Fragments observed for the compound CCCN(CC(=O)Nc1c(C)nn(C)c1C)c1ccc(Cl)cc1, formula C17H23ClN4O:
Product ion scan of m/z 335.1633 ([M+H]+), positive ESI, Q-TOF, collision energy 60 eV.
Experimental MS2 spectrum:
strong (>30%): 140.0270
medium (5-30%): 95.0617 105.0582 109.0769 112.0082 138.1033 152.0827 154.0426
CCS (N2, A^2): 184.2
